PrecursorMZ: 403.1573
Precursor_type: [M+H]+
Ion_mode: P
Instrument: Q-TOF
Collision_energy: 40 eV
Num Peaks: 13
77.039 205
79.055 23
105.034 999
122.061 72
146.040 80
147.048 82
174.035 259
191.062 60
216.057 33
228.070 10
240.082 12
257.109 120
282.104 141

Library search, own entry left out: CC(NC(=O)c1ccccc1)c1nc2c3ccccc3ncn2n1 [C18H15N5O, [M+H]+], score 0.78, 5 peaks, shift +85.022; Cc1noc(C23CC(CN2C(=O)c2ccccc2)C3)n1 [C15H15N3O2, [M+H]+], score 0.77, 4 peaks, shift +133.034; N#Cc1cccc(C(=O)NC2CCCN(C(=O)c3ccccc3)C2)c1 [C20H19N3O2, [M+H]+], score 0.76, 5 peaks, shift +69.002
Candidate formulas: C23H19FN4O2 (+2.0 ppm), C16H24F2N6S2 (+7.0 ppm), C19H30O5S2 (-8.6 ppm); 144 CHNOPSFCl formulas within 10 ppm
Composition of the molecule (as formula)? C23H19FN4O2
Identify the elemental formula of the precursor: C23H20FN4O2+
Are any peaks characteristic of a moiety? 105.034 = benzoyl
Structure, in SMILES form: O=C(NC1(c2noc(-c3cnc4c(F)cccc4c3)n2)CCCC1)c1ccccc1
